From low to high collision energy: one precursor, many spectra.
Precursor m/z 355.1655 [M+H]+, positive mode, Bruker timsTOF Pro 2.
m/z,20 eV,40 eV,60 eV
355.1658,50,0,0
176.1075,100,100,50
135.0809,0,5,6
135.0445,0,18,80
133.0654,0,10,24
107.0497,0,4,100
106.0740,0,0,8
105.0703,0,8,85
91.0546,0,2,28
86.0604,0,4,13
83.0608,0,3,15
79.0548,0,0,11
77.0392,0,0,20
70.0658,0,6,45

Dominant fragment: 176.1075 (C11H14NO+) at low energy, 107.0497 (C7H7O+) at high energy.
What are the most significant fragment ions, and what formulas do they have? 176.1075 C11H14NO+; 135.0445 C8H7O2+; 133.0654 C9H9O+; 107.0497 C7H7O+; 105.0703 C8H9+; 91.0546 C7H7+; 86.0604 C4H8NO+; 83.0608 C4H7N2+
Which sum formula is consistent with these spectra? C20H22N2O4
Best-matching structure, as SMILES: CC(C(=O)NCc1ccc(C(=O)O)cc1)N1CCOc2ccccc2C1
Any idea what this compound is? 4-{[2-(2,3,4,5-tetrahydro-1,4-benzoxazepin-4-yl)propanamido]methyl}benzoic acid
